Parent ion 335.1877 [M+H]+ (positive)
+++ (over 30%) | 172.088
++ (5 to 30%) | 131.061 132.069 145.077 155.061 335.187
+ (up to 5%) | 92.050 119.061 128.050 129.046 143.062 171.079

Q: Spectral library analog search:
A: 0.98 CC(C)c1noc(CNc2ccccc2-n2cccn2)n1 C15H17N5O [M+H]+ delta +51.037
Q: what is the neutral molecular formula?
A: C20H22N4O
Q: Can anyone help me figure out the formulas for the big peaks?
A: 172.088 C10H10N3+, 155.061 C10H7N2+, 145.077 C9H9N2+, 143.062 C9H7N2+, 132.069 C8H8N2+, 131.061 C8H7N2+
Q: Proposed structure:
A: Cc1cc(C)c(NC(=O)CNc2ccccc2-n2cccn2)c(C)c1
Q: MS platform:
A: Bruker timsTOF Pro 2
Q: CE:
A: 20/40/60 eV combined
Q: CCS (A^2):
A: 180.7
